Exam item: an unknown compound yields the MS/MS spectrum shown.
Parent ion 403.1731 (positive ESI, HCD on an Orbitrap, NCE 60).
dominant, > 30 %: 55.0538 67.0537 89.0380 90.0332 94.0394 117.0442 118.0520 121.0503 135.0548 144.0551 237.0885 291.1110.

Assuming [M+H]+, what neutral mass results? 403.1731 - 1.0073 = 402.1658 Da.
The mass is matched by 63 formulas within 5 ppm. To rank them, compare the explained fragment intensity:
C18H28ClFN4OS +0.5 ppm, 100%
C17H28FN4O2PS +0.9 ppm, 100%
C19H18N10O -1.7 ppm, 100%
C16H27N4O6P -2.5 ppm, 100%
C19H26N6S2 -0.5 ppm, 96%
Equal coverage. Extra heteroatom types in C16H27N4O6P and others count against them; C19H18N10O stands (-1.7 ppm, RDBE 16).
Fragment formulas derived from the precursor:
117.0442 C7H5N2+, loss of C12H14N8O
94.0394 C4H4N3+, loss of C15H15N7O
90.0332 C6H4N+, loss of C13H15N9O
67.0537 C5H7+, loss of C14H12N10O
55.0538 C4H7+, loss of C15H12N10O
Taken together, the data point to GCN2-IN-1 (C19H18N10O; C1CC(n2cc(Nc3ncc4nnn(-c5ccc6cn[nH]c6c5)c4n3)cn2)CCO1).
